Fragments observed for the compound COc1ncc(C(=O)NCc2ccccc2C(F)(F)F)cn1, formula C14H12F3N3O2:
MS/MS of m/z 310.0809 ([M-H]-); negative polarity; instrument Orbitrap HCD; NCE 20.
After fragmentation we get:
(68.9949,3); (95.0241,42); (109.0397,11); (134.0399,5)
(180.0249,12); (200.0310,69); (224.0808,2); (250.0599,4)
(255.0428,9); (270.0661,33); (310.0783,100)
